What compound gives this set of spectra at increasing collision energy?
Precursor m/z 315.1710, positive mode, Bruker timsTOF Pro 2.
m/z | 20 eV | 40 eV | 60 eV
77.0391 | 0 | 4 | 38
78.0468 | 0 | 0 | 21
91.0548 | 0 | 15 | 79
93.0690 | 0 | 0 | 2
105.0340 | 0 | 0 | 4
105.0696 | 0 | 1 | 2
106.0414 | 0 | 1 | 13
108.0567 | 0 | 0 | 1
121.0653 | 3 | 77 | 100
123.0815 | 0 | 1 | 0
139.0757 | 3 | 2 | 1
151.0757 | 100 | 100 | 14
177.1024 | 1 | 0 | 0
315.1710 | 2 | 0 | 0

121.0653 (C8H9O+) becomes the base peak at high energy, while 151.0757 (C9H11O2+) holds that role at low energy.
- Which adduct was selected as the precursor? [M+H]+
- Annotate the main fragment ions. 151.0757 C9H11O2+; 121.0653 C8H9O+; 106.0414 C7H6O+; 91.0548 C7H7+; 78.0468 C6H6+; 77.0391 C6H5+
- Formula: C18H22N2O3
- What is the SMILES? COc1ccc(CNC(=O)NCCc2ccccc2)c(OC)c1
